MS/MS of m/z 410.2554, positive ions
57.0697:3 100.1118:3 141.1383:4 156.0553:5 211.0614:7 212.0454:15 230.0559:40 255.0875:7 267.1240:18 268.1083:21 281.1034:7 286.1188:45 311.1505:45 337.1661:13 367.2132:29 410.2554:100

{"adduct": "[M+H]+", "neutral_mass": "409.2478", "candidate_formulas": "C23H31N5O2 (+0.9 ppm), C20H37F2NO3S (+4.6 ppm), C17H33F2N5O4 (-4.7 ppm); 20 CHNOPSFCl formulas within 5 ppm", "formula": "C23H31N5O2", "fragments": "367.2132 C21H27N4O2+, 311.1505 C17H19N4O2+, 268.1083 C15H14N3O2+", "rdbe": "11", "smiles": "CC(C)Cn1c(=O)c2cc(C(=O)N3CCN(CC(C)C)CC3)nn2c2ccccc21", "name": "5-(2-METHYLPROPYL)-2-[4-(2-METHYLPROPYL)PIPERAZINE-1-CARBONYL]-4H,5H-PYRAZOLO[1,5-A]QUINOXALIN-4-ONE", "instrument": "Orbitrap ID-X", "collision_energy": "merged NCE 20/45/60"}
